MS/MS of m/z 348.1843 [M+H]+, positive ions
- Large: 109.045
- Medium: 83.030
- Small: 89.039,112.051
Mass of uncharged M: 347.1758. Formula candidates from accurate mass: C17H25N5OS (-2.8 ppm), C9H24ClF2N9O (+2.8 ppm), C17H22FN5O2 (+3.7 ppm), C12H28F2N3O4P (-4.4 ppm), C17H30FNOS2 (+5.0 ppm); 38 CHNOPSFCl formulas within 10 ppm. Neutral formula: C17H22FN5O2. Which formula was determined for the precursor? C17H23FN5O2+. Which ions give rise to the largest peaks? 109.045 C7H6F+. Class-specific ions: 109.045 = fluorobenzyl. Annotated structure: Cn1cnn(CC(=O)NC2CCN(Cc3ccc(F)cc3)CC2)c1=O. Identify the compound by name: N-{1-[(4-fluorophenyl)methyl]piperidin-4-yl}-2-(4-methyl-5-oxo-4,5-dihydro-1H-1,2,4-triazol-1-yl)acetamide. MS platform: Bruker timsTOF Pro 2. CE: 60 eV.
